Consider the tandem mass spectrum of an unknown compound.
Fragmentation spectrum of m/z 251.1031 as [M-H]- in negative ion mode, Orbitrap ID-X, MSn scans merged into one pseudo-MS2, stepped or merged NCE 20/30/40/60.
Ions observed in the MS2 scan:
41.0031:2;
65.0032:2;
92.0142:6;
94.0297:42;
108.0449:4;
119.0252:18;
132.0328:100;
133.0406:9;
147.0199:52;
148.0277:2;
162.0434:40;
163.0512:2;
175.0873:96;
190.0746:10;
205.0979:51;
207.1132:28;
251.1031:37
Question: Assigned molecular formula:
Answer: C12H16N2O4
Question: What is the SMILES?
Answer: CCCN(CC(=O)O)C(=O)c1cccnc1OC
